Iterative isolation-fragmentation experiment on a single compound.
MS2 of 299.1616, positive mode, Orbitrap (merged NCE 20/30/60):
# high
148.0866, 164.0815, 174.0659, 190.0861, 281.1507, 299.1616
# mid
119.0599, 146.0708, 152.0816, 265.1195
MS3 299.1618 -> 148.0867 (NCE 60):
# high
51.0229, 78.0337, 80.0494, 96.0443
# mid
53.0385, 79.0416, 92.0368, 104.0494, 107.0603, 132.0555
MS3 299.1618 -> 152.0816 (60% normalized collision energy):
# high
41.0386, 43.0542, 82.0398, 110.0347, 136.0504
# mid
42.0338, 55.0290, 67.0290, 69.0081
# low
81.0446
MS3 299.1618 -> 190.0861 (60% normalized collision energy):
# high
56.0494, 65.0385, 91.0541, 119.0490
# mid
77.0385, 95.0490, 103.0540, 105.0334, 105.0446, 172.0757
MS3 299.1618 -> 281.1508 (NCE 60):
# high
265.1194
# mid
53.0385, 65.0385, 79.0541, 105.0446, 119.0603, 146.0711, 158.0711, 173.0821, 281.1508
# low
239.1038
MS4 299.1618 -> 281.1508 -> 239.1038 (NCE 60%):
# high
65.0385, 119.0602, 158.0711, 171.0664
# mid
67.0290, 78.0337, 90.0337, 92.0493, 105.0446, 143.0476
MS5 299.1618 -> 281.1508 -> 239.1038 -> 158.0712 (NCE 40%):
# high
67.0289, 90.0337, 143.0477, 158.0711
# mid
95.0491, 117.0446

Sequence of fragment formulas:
C15H19N6O+ -(C7H9N3O)-> C8H10N3+
C15H19N6O+ -(C8H9N3)-> C7H10N3O+
C15H19N6O+ -(C6H9N2)-> C9H10N4O+
C15H19N6O+ -(H2O)-> C15H17N6+ -(C3H6)-> C12H11N6+ -(C3H3N3)-> C9H8N3+
1. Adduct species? [M+H]+
2. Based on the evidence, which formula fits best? C15H18N6O
3. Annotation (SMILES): Cc1nn(C)c2ncc(C(=O)Nc3cc(C(C)C)[nH]n3)cc12
